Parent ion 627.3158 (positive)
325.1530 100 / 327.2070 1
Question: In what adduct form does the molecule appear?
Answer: [2M+Na]+
Question: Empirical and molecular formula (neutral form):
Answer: C17H22N2O3
Question: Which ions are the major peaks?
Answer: 325.1530 C17H22N2NaO3+
Question: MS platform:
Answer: Bruker timsTOF Pro 2
Question: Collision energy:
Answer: 20/40/60 eV combined
Question: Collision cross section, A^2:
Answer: 254.5
